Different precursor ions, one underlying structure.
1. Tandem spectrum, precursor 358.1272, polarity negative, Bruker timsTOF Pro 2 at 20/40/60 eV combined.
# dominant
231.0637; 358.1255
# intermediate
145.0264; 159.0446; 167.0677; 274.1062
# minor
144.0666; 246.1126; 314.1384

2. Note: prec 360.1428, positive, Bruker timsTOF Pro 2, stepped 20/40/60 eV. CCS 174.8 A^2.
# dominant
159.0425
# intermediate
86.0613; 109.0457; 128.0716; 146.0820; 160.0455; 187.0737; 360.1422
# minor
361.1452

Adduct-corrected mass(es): 359.1345 from 358.1272 as [M-H]-; 359.1355 from 360.1428 as [M+H]+.
Which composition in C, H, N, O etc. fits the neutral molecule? C17H20F3NO4. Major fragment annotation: from the [M+H]+ precursor, 187.0737 C10H10F3+, 159.0425 C8H6F3+, 146.0820 C6H12NO3+, 128.0716 C6H10NO2+, 86.0613 C4H8NO+. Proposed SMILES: CC(Cc1cccc(C(F)(F)F)c1)C(=O)N1CCOC(CC(=O)O)C1.
